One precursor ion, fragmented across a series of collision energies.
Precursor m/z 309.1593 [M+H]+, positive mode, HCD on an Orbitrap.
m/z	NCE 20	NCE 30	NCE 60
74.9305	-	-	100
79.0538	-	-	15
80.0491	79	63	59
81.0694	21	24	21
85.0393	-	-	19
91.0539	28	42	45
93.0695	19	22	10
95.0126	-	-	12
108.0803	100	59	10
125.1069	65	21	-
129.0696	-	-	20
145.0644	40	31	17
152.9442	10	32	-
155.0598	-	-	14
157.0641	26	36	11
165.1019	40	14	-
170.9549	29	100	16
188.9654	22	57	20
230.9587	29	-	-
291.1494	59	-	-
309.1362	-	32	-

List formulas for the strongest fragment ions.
291.1494 C19H19N2O+; 165.1019 C9H13N2O+; 157.0641 C11H9O+; 145.0644 C10H9O+; 129.0696 C10H9+; 125.1069 C7H13N2+; 108.0803 C7H10N+; 93.0695 C7H9+
Which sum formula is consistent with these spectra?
C19H20N2O2
Any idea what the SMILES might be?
O=C(COc1ccc2ccccc2c1)NN=CC1CC=CCC1
